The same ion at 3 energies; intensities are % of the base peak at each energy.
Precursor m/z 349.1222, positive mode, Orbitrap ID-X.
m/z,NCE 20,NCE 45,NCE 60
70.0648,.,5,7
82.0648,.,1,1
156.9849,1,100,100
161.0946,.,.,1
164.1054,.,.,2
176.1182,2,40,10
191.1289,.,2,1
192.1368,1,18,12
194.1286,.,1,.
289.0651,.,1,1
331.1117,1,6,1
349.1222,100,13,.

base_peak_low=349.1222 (C17H19ClFN4O+); base_peak_high=156.9849 (C7H3ClFO+)
{"adduct": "[M+H]+", "formula": "C17H18ClFN4O", "smiles": "Cc1cc(CNC(=O)c2ccc(F)cc2Cl)nc(N2CCCC2)n1"}
